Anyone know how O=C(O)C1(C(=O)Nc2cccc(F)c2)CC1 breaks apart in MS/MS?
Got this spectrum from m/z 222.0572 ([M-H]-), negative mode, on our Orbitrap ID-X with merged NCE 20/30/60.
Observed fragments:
Major [>30%] at m/z 178.0670 [C10H9FNO-], 110.0407 [C6H5FN-].
Moderate [5-30%] at m/z 222.0570 [C11H9FNO3-], 90.0344 [C6H4N-].
